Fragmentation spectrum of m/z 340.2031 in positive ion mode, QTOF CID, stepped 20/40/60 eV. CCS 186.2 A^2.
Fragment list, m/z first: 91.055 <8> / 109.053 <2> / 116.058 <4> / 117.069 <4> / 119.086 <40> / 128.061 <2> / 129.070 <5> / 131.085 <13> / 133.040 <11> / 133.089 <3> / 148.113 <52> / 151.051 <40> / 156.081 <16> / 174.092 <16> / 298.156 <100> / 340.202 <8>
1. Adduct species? [M+H]+
2. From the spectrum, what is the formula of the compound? C20H25N3O2
3. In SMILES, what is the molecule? Cc1ccc2c(c1)CCN(C(=O)NCc1ccnc(OC(C)C)c1)C2
4. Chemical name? 6-methyl-N-{[2-(propan-2-yloxy)pyridin-4-yl]methyl}-1,2,3,4-tetrahydroisoquinoline-2-carboxamide
